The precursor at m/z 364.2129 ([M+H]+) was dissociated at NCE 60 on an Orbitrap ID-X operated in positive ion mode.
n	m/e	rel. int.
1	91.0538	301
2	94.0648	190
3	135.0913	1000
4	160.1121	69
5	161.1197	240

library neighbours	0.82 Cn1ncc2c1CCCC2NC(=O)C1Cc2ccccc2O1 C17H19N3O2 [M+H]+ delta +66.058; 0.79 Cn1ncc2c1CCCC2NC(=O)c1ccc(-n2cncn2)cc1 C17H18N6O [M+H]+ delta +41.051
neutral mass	363.2059
candidate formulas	C21H25N5O (-0.8 ppm), C13H27ClFN9 (-1.6 ppm), C18H31F2NO2S (+3.5 ppm), C10H27F2N7O5 (+4.0 ppm), C10H28ClF2N9O (-4.7 ppm); 15 CHNOPSFCl formulas within 5 ppm
formula	C21H25N5O
groups	amide, benzene ring, pyrazole
smiles	CCc1c(C(=O)NC2CCCc3nn(C)cc32)cnn1Cc1ccccc1
